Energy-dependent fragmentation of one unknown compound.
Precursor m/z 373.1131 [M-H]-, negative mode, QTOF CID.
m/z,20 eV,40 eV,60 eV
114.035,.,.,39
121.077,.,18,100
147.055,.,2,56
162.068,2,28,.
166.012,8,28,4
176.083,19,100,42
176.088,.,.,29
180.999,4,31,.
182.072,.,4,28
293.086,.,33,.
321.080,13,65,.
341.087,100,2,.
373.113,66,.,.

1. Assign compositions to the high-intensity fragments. 341.087 C14H12F3N4O3-; 321.080 C14H11F2N4O3-; 293.086 C13H11F2N4O2-; 176.083 C9H10N3O-; 166.012 C5H3F3NO2-; 162.068 C8H8N3O-; 147.055 C8H7N2O-
2. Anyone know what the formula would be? C15H17F3N4O4
3. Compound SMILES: COC(=O)C(CC(F)(F)F)NC(=O)Cc1c(C)nc2cc(=O)[nH]n2c1C
